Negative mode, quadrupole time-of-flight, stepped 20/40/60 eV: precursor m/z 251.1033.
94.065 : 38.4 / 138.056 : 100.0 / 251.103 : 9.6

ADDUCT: [M-H]-
NEUTRAL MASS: 252.1110
FORMULA: C12H16N2O4
SMILES: Cc1ccc(C(=O)N2CCOCC2C(=O)O)n1C
